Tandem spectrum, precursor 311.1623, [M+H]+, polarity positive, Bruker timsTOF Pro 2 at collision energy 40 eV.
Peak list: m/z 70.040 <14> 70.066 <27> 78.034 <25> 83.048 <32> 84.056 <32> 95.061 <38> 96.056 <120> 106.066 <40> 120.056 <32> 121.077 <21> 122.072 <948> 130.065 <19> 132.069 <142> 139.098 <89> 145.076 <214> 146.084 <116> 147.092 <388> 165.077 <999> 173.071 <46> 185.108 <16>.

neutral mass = 310.1542
precursor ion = C16H19N6O+
formula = C16H18N6O
rdbe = 11
smiles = Cn1ccc2ccc(NC(=O)NC3CCc4ncnn4C3)cc21
